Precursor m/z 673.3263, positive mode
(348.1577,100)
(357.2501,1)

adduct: [2M+Na]+
formula: C20H23NO3
instrument: Bruker timsTOF Pro 2
collision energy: stepped 20/40/60 eV
ccs: 272.1
